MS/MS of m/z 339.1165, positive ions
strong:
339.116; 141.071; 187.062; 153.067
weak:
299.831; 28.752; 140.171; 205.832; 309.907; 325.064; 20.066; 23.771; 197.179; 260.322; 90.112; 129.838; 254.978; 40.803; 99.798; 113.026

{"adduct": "[M+H]+", "formula": "C19H18N2O2S", "smiles": "Cn1cc(C(=O)NC(Cc2ccccc2)c2cccs2)ccc1=O", "instrument": "Bruker timsTOF Pro 2", "collision_energy": "20 eV", "ccs": "290.3"}
